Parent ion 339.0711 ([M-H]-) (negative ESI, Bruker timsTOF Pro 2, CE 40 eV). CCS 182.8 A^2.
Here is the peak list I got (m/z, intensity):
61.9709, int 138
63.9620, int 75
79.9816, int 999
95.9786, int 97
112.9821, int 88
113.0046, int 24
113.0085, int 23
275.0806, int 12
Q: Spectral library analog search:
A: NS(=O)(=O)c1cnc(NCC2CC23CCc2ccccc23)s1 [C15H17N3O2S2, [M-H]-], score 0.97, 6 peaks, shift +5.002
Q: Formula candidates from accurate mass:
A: C12H16N6O2S2 (+2.2 ppm), C10H18FN4O4PS (+3.9 ppm), C14H14ClF5N2 (+5.3 ppm), C13H21FO5S2 (-9.0 ppm); 103 CHNOPSFCl formulas within 10 ppm
Q: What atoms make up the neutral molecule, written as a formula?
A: C12H16N6O2S2
Q: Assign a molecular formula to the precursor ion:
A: C12H15N6O2S2-
Q: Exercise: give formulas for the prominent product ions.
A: 95.9786 C3N2S-, 79.9816 H2NO2S-, 63.9620 O2S-, 61.9709 NOS-
Q: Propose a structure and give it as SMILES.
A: N(c1ncc(S(N)(=O)=O)s1)C1CCN(c2ncccn2)CC1
